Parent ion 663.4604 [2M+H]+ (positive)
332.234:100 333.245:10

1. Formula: C19H29N3O2
2. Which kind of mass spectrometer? Bruker timsTOF Pro 2
3. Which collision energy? 20 eV
4. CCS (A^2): 264.1
